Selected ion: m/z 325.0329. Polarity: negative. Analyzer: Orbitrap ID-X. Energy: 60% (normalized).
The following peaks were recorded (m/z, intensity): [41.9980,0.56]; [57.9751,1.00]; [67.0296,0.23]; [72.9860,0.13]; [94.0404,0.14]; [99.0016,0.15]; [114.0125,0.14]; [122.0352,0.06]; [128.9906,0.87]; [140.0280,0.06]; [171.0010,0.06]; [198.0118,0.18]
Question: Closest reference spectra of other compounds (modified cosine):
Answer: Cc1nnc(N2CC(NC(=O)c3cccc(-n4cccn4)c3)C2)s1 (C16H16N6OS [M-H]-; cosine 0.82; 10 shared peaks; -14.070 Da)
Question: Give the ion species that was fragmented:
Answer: [M-H]-
Question: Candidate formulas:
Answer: C13H12ClFN4OS (-0.8 ppm), C9H11FN2O10 (+1.2 ppm), C14H10N6S2 (-2.0 ppm), C10H7FN6O6 (-2.9 ppm), C9H18F3O3PS2 (+4.5 ppm); 56 CHNOPSFCl formulas within 5 ppm
Question: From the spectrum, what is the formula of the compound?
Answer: C13H12ClFN4OS
Question: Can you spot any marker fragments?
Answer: 41.9980 = cyanate
Question: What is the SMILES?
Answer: Cc1nnc(N2CC(NC(=O)c3cc(F)cc(Cl)c3)C2)s1
